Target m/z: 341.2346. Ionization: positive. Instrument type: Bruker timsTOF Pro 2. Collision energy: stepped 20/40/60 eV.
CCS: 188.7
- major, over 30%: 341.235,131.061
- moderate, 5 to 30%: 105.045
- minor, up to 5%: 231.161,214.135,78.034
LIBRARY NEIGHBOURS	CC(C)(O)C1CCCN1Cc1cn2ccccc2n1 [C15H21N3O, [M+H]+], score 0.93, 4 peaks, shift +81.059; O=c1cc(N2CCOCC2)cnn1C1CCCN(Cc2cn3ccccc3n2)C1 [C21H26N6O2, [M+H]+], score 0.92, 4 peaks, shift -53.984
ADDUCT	[M+H]+
CANDIDATE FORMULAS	C19H33ClN2O (-2.4 ppm), C20H28N4O (+3.0 ppm), C17H32N4OS (-6.9 ppm); 20 CHNOPSFCl formulas within 10 ppm
FORMULA	C20H28N4O
NAME	2-cyclopentyl-N-[1-({imidazo[1,2-a]pyridin-2-yl}methyl)piperidin-4-yl]acetamide
SMILES	O=C(CC1CCCC1)NC1CCN(Cc2cn3ccccc3n2)CC1
